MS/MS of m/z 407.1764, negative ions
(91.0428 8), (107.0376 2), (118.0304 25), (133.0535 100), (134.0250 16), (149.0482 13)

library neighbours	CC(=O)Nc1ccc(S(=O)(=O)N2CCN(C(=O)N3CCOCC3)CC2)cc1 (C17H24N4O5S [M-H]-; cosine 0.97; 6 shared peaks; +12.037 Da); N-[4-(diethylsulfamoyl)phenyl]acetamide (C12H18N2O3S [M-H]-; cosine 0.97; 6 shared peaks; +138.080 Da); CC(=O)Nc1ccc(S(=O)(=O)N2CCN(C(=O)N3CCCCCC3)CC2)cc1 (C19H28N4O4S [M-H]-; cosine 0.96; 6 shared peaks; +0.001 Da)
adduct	[M-H]-
neutral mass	408.1831
formula	C19H28N4O4S
fragments	118.0304 C7H4NO-, 91.0428 C6H5N-
smiles	S(=O)(=O)(c1ccc(NC(C)=O)cc1)N1CCN(C(=O)N2CCC(C)CC2)CC1
instrument	Bruker timsTOF Pro 2
collision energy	60 eV
ccs	200.0
